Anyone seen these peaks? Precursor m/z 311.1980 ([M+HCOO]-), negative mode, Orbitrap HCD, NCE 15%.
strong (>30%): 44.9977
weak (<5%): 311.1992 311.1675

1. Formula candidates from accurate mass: C8H26N8S (-1.2 ppm), C15H26N2O2 (+1.4 ppm), C10H27ClN6 (+4.6 ppm); 4 CHNOPSFCl formulas within 5 ppm
2. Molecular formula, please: C15H26N2O2
3. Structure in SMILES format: O=C(NC1CCOC1)NC1CCC2CCCCC2C1
4. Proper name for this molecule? 1-(decahydronaphthalen-2-yl)-3-(oxolan-3-yl)urea
